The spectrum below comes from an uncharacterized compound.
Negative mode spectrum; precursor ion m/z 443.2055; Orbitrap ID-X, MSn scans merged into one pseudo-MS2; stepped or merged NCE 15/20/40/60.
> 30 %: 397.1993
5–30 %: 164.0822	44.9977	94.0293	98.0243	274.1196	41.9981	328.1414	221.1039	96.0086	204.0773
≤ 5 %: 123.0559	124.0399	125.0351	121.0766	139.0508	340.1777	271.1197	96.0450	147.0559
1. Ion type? [M+HCOO]-
2. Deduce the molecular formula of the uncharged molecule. C20H26N6O3
3. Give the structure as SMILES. CN1C(=O)CC(C(=O)NCc2cccnc2N2CCOCC2)C1c1nccn1C
